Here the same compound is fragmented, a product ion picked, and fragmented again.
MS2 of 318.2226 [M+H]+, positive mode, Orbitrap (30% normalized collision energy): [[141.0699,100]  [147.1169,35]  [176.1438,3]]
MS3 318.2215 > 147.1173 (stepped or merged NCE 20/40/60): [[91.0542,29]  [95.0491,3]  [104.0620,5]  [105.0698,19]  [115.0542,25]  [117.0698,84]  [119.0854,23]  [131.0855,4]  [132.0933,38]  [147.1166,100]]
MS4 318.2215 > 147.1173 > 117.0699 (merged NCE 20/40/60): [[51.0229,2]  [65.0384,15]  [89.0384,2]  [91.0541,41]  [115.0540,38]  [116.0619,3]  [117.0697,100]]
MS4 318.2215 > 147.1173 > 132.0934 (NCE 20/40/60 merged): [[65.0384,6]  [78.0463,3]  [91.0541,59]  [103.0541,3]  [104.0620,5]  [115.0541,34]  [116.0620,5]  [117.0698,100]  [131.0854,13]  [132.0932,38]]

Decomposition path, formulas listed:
C23H28N+ -(C12H13N)-> C11H15+ -(C2H6)-> C9H9+
C23H28N+ -(C12H13N)-> C11H15+ -(CH3)-> C10H12+
1. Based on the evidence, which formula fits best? C23H27N
2. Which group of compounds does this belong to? Benzenoids > Naphthalenes
3. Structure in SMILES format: CN(Cc1ccc(C(C)(C)C)cc1)Cc1cccc2ccccc12
4. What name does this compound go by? butenafine
